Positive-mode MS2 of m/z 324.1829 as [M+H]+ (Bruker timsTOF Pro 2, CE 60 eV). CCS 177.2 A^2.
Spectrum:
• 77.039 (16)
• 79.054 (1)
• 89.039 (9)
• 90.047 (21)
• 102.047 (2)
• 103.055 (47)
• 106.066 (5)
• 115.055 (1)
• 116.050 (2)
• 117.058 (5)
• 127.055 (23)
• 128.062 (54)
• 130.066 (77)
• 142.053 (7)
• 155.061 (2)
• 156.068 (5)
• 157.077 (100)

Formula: C18H21N5O
Fragments: 157.077 C10H9N2+, 130.066 C9H8N+, 128.062 C10H8+, 127.055 C10H7+, 103.055 C8H7+
Diagnostic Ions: 77.039 = phenyl
Smiles: c1cnn(CC2CN(Cc3ccc(-n4cccn4)cc3)CCO2)c1
